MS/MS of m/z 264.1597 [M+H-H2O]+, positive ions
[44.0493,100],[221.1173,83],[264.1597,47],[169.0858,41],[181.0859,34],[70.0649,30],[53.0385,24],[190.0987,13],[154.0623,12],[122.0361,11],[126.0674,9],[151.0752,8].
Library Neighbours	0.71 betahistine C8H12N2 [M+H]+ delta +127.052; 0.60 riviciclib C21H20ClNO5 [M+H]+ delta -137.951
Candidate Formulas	C15H23NO4 (+1.0 ppm), C8H23N7O2S (-1.4 ppm), C13H25F2NOS (+1.8 ppm), C16H19N5 (-3.8 ppm), C9H24N5O3P (+4.7 ppm); 7 CHNOPSFCl formulas within 5 ppm
Formula	C15H23NO4
Precursor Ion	C15H22NO3+
Rdbe	5
Groups	alcohol, methoxy, tertiary amine, benzene ring, piperidine
Smiles	COc1cc(OC)c(C2CCN(C)CC2O)c(OC)c1
Instrument	Orbitrap ID-X, MSn scans merged into one pseudo-MS2
Collision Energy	stepped or merged NCE 15/20/40/60
